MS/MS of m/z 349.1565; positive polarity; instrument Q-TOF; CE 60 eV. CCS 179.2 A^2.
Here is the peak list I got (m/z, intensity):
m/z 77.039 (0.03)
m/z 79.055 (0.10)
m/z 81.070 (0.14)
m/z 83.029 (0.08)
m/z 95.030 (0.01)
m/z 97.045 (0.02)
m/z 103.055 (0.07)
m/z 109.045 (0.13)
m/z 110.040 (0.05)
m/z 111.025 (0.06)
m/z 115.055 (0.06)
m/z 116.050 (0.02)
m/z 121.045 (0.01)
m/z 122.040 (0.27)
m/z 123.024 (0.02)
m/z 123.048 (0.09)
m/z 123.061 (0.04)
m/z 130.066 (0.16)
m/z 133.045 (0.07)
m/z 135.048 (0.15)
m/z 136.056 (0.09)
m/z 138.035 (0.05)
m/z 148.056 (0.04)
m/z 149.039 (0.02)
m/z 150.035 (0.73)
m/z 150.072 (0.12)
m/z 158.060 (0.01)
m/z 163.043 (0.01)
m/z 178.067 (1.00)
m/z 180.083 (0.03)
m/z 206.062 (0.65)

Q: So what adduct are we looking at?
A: [M+H]+
Q: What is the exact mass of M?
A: 348.1485
Q: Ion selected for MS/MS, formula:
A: C18H22FN2O4+
Q: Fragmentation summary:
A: 206.062 C11H9FNO2+, 178.067 C10H9FNO+, 150.035 C8H5FNO+
Q: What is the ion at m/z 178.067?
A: C10H9FNO+
Q: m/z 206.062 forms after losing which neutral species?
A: C7H13NO2
Q: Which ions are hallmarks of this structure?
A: 109.045 = fluorobenzyl
Q: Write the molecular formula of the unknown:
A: C18H21FN2O4
Q: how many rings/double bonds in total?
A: 9
Q: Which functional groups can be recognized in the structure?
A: carboxylic acid; amide; lactam; benzene ring; aryl fluoride
Q: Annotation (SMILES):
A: O=C(NC1CCC(C(=O)O)CC1)c1cc(N2CCCC2=O)ccc1F
